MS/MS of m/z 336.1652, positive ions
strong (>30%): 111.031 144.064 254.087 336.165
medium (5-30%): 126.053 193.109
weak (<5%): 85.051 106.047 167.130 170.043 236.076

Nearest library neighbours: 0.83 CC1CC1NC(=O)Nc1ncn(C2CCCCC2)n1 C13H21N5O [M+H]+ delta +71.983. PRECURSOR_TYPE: [M+H]+. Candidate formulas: C16H22FN5S (-0.2 ppm), C13H20F3N5O2 (+3.0 ppm), C18H25NO3S (+7.2 ppm), C18H20F3N3 (-9.0 ppm); 33 CHNOPSFCl formulas within 10 ppm. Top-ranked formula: C13H20F3N5O2. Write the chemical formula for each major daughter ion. 254.087 C7H11F3N5O2+, 144.064 C4H9F3NO+, 126.053 C4H7F3N+. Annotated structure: CN(CC(O)C(F)(F)F)C(=O)Nc1ncn(C2CCCCC2)n1. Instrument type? Bruker timsTOF Pro 2. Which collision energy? 20/40/60 eV combined. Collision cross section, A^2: 177.5.
